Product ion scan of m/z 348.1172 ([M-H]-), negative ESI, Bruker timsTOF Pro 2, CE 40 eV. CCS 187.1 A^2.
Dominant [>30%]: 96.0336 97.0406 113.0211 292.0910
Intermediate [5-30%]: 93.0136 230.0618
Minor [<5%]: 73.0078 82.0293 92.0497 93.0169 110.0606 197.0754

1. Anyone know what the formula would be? C17H17F2N3O3
2. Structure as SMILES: Cc1cc(NC(=O)C2CCN(C(=O)c3c(F)cccc3F)CC2)no1
3. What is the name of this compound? 1-(2,6-difluorobenzoyl)-N-(5-methyl-1,2-oxazol-3-yl)piperidine-4-carboxamide
